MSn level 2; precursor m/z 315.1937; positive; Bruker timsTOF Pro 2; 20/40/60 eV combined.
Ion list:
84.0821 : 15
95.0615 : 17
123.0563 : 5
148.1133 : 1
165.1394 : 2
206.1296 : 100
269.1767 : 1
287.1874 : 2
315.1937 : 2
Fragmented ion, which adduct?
[M+H]+
What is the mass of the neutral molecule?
314.1855
For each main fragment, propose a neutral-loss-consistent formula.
206.1296 C11H16N3O+, 95.0615 C5H7N2+, 84.0821 C5H10N+
Which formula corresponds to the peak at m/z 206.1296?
C11H16N3O+
Which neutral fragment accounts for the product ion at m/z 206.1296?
C5H7N3
Composition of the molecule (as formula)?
C16H22N6O
Predicted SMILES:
Cn1ccc(CC(=O)N2CCCC2Cn2cc(C3CC3)nn2)n1
